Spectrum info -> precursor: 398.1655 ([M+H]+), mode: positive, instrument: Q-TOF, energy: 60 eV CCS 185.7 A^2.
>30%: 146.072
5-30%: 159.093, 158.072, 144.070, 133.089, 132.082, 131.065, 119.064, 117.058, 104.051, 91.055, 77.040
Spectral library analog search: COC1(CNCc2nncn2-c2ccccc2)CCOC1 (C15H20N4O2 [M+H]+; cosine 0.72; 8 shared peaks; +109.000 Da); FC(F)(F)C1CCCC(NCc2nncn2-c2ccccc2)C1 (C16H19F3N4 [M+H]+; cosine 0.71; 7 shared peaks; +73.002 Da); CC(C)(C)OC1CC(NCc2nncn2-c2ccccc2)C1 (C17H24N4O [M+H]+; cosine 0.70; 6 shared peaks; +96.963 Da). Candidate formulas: C17H24FN5O3S (-0.4 ppm), C20H23N5O2S (+2.5 ppm), C13H23F3N7O2P (-5.2 ppm), C11H24ClF4N7O2 (-8.5 ppm); 106 CHNOPSFCl formulas within 10 ppm. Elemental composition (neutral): C20H23N5O2S. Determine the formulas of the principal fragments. 159.093 C10H11N2+; 146.072 C8H8N3+; 133.089 C9H11N+; 132.082 C9H10N+; 117.058 C8H7N+. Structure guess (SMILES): n1cnc(CNc2cccc3c2CCN(S(=O)(=O)CC)C3)n1-c1ccccc1.
